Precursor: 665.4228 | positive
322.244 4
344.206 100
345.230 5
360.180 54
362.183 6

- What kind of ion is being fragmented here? [2M+Na]+
- Determine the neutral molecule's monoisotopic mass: 321.2165
- Formula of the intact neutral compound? C16H27N5O2
- formula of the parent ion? C32H54N10NaO4+
- Can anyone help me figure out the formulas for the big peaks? 344.206 C16H27N5NaO2+
- MS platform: Bruker timsTOF Pro 2
- Which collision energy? 20 eV
- CCS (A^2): 251.9
